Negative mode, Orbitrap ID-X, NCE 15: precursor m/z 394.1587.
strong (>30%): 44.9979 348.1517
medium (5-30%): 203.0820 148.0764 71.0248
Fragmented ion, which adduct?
[M+HCOO]-
Formula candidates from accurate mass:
C18H21F2N3O2 (+0.9 ppm), C15H25ClF5N (+2.7 ppm), C13H21F6N3O (+4.6 ppm); 26 CHNOPSFCl formulas within 5 ppm
Suggest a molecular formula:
C18H21F2N3O2
Proposed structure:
O=C(CCc1ccccc1)NCc1nc(C2CCC(F)(F)CC2)no1
